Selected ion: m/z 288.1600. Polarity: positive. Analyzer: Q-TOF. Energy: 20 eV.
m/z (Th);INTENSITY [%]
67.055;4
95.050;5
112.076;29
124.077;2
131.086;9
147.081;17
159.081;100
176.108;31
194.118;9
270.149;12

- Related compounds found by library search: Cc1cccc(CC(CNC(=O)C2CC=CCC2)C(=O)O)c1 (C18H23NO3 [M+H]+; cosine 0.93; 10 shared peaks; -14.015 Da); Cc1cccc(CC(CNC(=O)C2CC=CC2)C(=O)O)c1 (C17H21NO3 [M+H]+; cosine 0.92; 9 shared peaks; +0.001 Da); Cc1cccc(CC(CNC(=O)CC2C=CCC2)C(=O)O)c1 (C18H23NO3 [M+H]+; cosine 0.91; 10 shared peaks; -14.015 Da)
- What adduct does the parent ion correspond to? [M+H]+
- Monoisotopic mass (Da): 287.1521
- Formula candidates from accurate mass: C9H23ClFN5O2 (+1.0 ppm), C17H21NO3 (+2.0 ppm), C11H22N5O2P (+5.6 ppm), C15H18FN5 (-6.6 ppm); 16 CHNOPSFCl formulas within 10 ppm
- What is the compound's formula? C17H21NO3
- Fragment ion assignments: 176.108 C11H14NO+; 159.081 C11H11O+; 112.076 C6H10NO+
- how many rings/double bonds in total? 8
- Proposed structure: Cc1ccccc1CC(CNC(=O)C1CC=CC1)C(=O)O
